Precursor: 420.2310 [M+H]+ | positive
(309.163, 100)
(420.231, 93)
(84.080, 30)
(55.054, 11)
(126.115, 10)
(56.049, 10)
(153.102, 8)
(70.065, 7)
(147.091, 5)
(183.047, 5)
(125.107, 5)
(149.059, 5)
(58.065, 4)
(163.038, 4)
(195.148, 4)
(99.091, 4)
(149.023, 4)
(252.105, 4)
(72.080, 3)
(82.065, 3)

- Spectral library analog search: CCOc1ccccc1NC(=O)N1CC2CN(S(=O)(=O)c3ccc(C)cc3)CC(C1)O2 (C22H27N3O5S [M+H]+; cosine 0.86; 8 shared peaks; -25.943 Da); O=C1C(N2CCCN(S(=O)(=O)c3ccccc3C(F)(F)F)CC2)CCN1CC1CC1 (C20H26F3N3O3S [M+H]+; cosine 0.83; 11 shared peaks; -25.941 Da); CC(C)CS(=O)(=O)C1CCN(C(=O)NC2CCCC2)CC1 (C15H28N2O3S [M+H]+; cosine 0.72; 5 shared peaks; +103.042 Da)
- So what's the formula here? C22H33N3O3S
- Elucidated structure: CCCc1ccc(S(=O)(=O)N2CCCN(C3CCN(CC4CC4)C3=O)CC2)cc1
- What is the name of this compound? 1-(CYCLOPROPYLMETHYL)-3-[4-(4-PROPYLBENZENESULFONYL)-1,4-DIAZEPAN-1-YL]PYRROLIDIN-2-ONE
- Instrument: Orbitrap ID-X
- Which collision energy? NCE 20/45/60 merged
